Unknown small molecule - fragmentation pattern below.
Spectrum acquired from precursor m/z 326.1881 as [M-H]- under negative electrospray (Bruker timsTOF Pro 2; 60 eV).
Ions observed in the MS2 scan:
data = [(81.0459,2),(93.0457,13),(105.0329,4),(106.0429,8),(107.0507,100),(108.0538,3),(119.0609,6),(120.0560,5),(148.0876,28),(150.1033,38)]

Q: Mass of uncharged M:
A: 327.1947
Q: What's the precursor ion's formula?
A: C19H24N3O2-
Q: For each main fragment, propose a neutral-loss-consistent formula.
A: 150.1033 C8H12N3-, 148.0876 C8H10N3-, 120.0560 C6H6N3-, 119.0609 C7H7N2-, 107.0507 C7H7O-, 106.0429 C5H4N3-, 105.0329 C7H5O-, 93.0457 C5H5N2-
Q: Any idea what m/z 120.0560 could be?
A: C6H6N3-
Q: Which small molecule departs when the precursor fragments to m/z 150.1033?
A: C11H12O2
Q: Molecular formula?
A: C19H25N3O2
Q: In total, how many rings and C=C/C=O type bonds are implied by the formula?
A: 9
Q: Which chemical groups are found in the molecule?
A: amide, benzene ring, piperidine, imidazole
Q: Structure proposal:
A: CCC(Oc1ccccc1C)C(=O)N1CCCC(c2ncc[nH]2)C1
